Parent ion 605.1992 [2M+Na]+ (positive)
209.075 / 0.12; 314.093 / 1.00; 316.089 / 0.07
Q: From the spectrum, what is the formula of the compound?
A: C14H17N3O2S
Q: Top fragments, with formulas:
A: 209.075 C10H13N2OS+
Q: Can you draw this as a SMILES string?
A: Cc1csc(C2CCCCN2C(=O)c2cc(C)on2)n1
Q: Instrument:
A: Bruker timsTOF Pro 2
Q: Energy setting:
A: 40 eV
Q: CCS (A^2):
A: 241.4
